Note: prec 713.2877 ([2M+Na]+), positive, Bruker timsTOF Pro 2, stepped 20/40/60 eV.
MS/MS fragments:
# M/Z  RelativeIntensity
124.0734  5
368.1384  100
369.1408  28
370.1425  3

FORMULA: C18H20FN3O3
RDBE: 10
GROUPS: alcohol, urea, benzene ring, pyridine, pyrrolidine, aryl fluoride
SMILES: O=C(NCc1ccc(Oc2cccnc2)c(F)c1)N1CCCC1CO
